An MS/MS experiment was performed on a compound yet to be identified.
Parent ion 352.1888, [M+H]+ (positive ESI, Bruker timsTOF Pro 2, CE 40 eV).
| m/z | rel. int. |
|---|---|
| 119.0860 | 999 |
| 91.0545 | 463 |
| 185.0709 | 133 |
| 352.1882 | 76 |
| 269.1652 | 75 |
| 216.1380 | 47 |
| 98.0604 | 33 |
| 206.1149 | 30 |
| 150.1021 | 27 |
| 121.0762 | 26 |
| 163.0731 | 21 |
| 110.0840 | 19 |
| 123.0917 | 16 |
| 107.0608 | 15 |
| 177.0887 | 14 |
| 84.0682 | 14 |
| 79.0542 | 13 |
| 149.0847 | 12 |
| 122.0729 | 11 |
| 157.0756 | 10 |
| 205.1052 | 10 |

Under [M+H]+, neutral M equals 352.1888 - 1.0073 = 351.1815 Da.
Searched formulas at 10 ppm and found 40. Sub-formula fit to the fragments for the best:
C15H22FN7O2 -1.1 ppm, 100%
C18H21N7O +2.2 ppm, 100%
C15H25N7OS -7.4 ppm, 100%
Equal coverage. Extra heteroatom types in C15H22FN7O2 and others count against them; C18H21N7O stands (+2.2 ppm, RDBE 12).
Going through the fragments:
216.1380 C14H18NO+, loss of C4H4N6
119.0860 C9H11+, loss of C9H11N7O
98.0604 C5H8NO+, loss of C13H14N6
Fragment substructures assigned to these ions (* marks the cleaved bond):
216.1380 *CCN(CC*)C(=O)C(C)(C)c1ccccc1
119.0860 *C(C)(C)c1ccccc1
Note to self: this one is CC(C)(C(=O)N1CCN(c2ccc3nnnn3n2)CC1)c1ccccc1, C18H21N7O.
